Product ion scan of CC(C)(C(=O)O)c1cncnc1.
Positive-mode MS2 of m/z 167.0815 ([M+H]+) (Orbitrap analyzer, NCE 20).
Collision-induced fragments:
```text
* 167.0815 100
* 121.0759 19
* 139.0865 8
```
